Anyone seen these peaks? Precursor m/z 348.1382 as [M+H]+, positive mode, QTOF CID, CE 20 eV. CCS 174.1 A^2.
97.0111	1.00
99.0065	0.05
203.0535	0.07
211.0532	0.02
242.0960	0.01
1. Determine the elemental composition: C17H21N3O3S
2. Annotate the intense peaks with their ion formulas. 203.0535 C12H11OS+; 97.0111 C5H5S+
3. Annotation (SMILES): CNC(=O)NC(=O)CN(C)Cc1ccc(OCc2cccs2)cc1
